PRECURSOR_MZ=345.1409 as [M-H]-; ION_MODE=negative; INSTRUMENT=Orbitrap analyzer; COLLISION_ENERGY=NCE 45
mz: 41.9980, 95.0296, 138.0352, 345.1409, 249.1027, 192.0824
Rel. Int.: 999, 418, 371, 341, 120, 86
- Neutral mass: 346.1493
- Suggest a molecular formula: C19H20F2N2O2
- Proposed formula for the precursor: C19H19F2N2O2-
- Assigned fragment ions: 95.0296 C6H4F-, 41.9980 CNO-
- Identify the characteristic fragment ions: 41.9980 = cyanate
- Putative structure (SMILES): CC(C)(CNC(=O)c1cccc(F)c1)CNC(=O)c1cccc(F)c1
- Name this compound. 3-fluoro-N-{3-[(3-fluorobenzoyl)amino]-2,2-dimethylpropyl}benzamide
